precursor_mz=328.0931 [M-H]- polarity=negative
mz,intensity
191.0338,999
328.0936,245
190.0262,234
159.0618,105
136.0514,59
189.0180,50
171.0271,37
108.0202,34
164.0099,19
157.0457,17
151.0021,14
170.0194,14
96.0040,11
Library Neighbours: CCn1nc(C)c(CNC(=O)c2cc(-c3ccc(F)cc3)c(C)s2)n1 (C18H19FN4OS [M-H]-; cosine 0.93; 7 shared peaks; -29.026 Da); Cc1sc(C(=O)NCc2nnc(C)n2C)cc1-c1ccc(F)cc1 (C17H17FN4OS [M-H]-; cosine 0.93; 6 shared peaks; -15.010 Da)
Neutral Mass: 329.0998
Candidate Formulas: C11H24ClN3O2S2 (+1.6 ppm), C17H16FN3OS (+1.7 ppm), C14H17F2N3O2S (-1.8 ppm), C14H20NO6P (-7.4 ppm), C9H15ClF3N7O (+7.6 ppm); 60 CHNOPSFCl formulas within 10 ppm
Formula: C17H16FN3OS
Smiles: CCn1cc(NC(=O)c2cc(-c3ccc(F)cc3)c(C)s2)cn1
Instrument: Bruker timsTOF Pro 2
Collision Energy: 20/40/60 eV combined
Ccs: 187.4
